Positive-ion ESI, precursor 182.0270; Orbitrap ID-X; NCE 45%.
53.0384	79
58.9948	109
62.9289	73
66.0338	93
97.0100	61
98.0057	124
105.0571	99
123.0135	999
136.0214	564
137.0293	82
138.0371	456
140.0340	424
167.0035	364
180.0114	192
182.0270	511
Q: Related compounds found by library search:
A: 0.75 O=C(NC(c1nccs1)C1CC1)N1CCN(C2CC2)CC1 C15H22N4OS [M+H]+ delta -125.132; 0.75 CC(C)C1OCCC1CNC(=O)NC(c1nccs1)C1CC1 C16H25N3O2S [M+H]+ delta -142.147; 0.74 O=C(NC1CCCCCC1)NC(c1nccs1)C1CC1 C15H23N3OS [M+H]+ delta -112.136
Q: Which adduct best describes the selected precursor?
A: [M+H-H2O]+
Q: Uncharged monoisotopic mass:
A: 199.0303
Q: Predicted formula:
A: C8H9NO3S
Q: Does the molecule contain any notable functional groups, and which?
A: carboxylic acid; thiazole
Q: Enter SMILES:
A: O=C(O)c1cnc(C2CCCO2)s1
